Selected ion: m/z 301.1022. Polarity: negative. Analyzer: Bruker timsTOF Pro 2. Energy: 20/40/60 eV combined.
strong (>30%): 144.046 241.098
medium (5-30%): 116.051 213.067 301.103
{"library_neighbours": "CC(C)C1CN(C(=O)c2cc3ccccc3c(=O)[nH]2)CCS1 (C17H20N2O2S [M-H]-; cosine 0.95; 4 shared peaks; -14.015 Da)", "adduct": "[M-H]-", "formula": "C16H18N2O2S", "fragments": "241.098 C14H13N2O2-; 213.067 C12H9N2O2-; 144.046 C9H6NO-; 116.051 C8H6N-", "smiles": "CC1(C)CN(C(=O)c2cc3ccccc3c(=O)[nH]2)CCS1"}
